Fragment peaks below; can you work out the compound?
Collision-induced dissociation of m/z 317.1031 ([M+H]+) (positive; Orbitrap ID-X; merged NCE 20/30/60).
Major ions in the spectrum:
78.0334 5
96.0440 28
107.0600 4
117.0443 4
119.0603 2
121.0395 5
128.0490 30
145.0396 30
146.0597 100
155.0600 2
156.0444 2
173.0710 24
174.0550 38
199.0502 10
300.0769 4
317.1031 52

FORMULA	C18H12N4O2
GROUPS	amide; benzene ring; pyridine
SMILES	O=C(Nc1cc(-c2ccccn2)no1)c1nccc2ccccc12
NAME	N-[3-(PYRIDIN-2-YL)-1,2-OXAZOL-5-YL]ISOQUINOLINE-1-CARBOXAMIDE
